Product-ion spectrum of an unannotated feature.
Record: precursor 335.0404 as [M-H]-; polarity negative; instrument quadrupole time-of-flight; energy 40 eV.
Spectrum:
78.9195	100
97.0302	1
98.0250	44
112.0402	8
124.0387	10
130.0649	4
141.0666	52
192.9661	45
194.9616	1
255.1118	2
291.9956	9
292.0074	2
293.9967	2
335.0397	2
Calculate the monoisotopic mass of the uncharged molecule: 336.0473
Formula, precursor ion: C15H16BrN2O2-
Main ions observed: 291.9956 C13H11BrNO2-; 192.9661 C9H6Br-; 141.0666 C6H9N2O2-; 130.0649 C9H8N-; 124.0387 C6H6NO2-; 112.0402 C5H6NO2-; 98.0250 C4H4NO2-; 78.9195 Br-
Suggest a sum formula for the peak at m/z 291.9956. C13H11BrNO2-
If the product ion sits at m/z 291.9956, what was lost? C2H5N
Any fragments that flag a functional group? 78.9195 = bromide
MolecularFormula: C15H17BrN2O2
Double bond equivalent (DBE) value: 8
Structural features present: amide; lactam; benzene ring; aryl bromide
What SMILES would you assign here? c12cccc(Br)c1CCC2NC(=O)C1CC(=O)N(C)C1
